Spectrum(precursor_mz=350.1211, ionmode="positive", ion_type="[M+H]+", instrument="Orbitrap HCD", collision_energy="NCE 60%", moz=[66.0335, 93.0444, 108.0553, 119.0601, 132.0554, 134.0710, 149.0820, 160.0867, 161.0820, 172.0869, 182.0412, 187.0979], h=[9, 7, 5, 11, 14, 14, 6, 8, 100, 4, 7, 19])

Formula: C16H14F3N5O
Smiles: c1cc2nc(C)cc(N3CC(Oc4ccnc(C(F)(F)F)c4)C3)n2n1
